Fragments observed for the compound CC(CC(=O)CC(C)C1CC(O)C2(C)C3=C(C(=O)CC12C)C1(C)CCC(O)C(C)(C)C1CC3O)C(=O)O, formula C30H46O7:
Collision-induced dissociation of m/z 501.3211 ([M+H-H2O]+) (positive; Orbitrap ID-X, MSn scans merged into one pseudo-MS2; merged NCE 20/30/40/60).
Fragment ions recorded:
501.321(100)
483.310(71)
121.064(42)
215.143(39)
235.133(33)
371.221(31)
139.075(29)
123.080(25)
